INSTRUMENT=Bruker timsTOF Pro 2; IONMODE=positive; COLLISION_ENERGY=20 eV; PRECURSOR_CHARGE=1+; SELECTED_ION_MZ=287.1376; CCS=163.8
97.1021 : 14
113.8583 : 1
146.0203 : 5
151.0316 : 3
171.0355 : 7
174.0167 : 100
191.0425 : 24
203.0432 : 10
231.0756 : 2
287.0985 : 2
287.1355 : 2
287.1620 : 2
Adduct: [M+H-H2O]+
Formula: C14H19F3N2O2
Smiles: CCC(C)(CNC(=O)c1cccnc1C(F)(F)F)C(C)O
Name: N-(2-ethyl-3-hydroxy-2-methylbutyl)-2-(trifluoromethyl)pyridine-3-carboxamide
